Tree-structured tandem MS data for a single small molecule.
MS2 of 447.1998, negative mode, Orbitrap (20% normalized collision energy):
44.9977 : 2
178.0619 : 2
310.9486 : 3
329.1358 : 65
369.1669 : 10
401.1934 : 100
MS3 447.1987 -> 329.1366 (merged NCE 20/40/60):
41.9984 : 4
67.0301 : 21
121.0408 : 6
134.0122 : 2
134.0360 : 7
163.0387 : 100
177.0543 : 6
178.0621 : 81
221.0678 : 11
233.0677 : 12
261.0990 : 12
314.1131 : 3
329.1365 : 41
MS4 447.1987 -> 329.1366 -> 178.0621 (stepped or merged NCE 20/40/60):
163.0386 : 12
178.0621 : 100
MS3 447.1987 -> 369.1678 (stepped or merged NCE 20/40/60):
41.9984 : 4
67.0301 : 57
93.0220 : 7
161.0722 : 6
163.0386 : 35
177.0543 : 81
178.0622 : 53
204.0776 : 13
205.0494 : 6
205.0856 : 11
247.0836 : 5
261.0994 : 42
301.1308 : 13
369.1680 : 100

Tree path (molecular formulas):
C20H27N6O6- -(C5H10O3)-> C15H17N6O3- -(C7H9N3O)-> C8H8N3O2-
C20H27N6O6- -(C2H6O3)-> C18H21N6O3-
- What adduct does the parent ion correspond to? [M+HCOO]-
- Predicted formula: C19H26N6O4
- Which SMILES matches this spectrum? c1(=O)c2cc(C(=O)NCCCn3ccnc3)n(CCCOC)c2n(C)c(=O)n1C
